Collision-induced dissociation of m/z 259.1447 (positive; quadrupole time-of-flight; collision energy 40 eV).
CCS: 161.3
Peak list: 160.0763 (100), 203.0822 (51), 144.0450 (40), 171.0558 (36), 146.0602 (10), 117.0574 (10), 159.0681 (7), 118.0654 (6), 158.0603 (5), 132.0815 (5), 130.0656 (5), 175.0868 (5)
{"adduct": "[M+H]+", "precursor_ion": "C15H19N2O2+", "fragments": "203.0822 C11H11N2O2+; 160.0763 C10H10NO+; 144.0450 C9H6NO+", "formula": "C15H18N2O2", "rdbe": "8", "smiles": "c1(=O)cc(C(=O)NC(C)CC)n(C)c2ccccc12"}
